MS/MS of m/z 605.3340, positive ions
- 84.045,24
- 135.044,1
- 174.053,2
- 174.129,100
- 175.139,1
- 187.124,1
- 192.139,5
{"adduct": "[2M+H]+", "formula": "C17H22N2O3", "groups": "amide; lactam; alcohol; benzene ring; piperidine", "smiles": "O=C1CCC(C(=O)N2CCC(c3ccccc3CO)CC2)N1", "instrument": "Bruker timsTOF Pro 2", "collision_energy": "60 eV", "ccs": "241.7"}
